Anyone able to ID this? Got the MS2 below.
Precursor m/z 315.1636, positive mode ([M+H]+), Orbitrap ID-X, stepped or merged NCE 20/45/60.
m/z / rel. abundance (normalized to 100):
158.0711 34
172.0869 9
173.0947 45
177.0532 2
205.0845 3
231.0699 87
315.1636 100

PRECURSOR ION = C17H23N4S+
FORMULA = C17H22N4S
GROUPS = thioether, benzene ring, indole
SMILES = CCCCCCSc1nnc2c(n1)[nH]c1ccc(CC)cc12
